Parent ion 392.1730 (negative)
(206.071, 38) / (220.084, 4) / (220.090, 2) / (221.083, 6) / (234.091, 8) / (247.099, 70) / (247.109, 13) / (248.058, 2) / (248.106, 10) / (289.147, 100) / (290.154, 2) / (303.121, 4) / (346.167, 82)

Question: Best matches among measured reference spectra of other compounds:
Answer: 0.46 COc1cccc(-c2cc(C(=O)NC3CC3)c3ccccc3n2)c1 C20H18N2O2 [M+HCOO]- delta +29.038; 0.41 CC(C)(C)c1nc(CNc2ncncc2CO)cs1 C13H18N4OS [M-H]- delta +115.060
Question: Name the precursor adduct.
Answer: [M+HCOO]-
Question: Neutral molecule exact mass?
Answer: 347.1746
Question: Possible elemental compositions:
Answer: C20H21N5O (+0.5 ppm), C20H26FNOS (+8.3 ppm), C17H31ClNO2P (-9.5 ppm); 40 CHNOPSFCl formulas within 10 ppm
Question: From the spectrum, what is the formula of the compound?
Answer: C20H21N5O
Question: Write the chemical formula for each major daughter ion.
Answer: 346.167 C20H20N5O-; 289.147 C18H17N4-; 247.099 C15H11N4-; 221.083 C13H9N4-; 206.071 C13H8N3-
Question: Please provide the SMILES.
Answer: n12c(N3CCCC(C(=O)NC)C3)cc(C)c(C#N)c1nc1ccccc12
Question: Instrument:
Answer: Bruker timsTOF Pro 2
Question: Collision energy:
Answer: 40 eV
Question: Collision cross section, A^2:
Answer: 196.5
